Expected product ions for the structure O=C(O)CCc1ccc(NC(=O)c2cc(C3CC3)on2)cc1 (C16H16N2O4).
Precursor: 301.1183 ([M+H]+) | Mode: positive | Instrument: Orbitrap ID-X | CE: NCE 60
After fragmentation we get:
strong (>30%): 154.0497 132.0442 [C8H6NO+] 107.0489 69.0332
medium (5-30%): 145.0760 [C9H9N2+] 122.0598 [C7H8NO+] 118.0649 [C8H8N+] 106.0649 [C7H8N+] 104.0492 [C7H6N+] 103.0540 [C8H7+] 95.0489 91.0539 [C7H7+] 68.0127 [C3H2NO+] 53.0384 41.0384 [C3H5+]
weak (<5%): 209.0845 146.0603 [C9H8NO+] 105.0570 [C7H7N+]
